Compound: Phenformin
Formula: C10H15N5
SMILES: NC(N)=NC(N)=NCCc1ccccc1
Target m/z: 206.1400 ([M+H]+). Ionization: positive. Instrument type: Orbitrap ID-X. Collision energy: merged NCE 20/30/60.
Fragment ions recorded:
60.0553 (100), 206.1401 (52), 105.0696 (40), 43.0289 (18), 79.0539 (10), 103.0539 (7), 164.1181 (6), 95.0488 (4), 85.0506 (3), 189.1135 (3)
